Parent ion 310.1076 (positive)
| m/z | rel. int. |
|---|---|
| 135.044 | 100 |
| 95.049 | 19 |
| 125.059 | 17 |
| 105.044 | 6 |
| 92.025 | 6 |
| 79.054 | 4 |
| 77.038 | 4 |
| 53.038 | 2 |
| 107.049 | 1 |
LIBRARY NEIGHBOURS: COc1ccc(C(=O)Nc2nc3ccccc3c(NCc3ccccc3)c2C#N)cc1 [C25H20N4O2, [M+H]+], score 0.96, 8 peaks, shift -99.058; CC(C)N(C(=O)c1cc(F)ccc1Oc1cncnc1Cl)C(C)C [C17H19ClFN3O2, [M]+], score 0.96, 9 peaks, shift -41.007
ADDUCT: [M+H-H2O]+
CANDIDATE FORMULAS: C18H17NO5 (+0.7 ppm), C16H19F2NO2S (+1.3 ppm), C13H26ClNO2S2 (+4.7 ppm); 23 CHNOPSFCl formulas within 5 ppm
FORMULA: C18H17NO5
PRECURSOR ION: C18H16NO4+
FRAGMENTS: 135.044 C8H7O2+; 95.049 C6H7O+; 92.025 C6H4O+; 79.054 C6H7+; 77.038 C6H5+
SMILES: COc1ccc(C(=O)NCC(O)(c2ccoc2)c2ccco2)cc1
INSTRUMENT: Orbitrap ID-X
COLLISION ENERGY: NCE 60
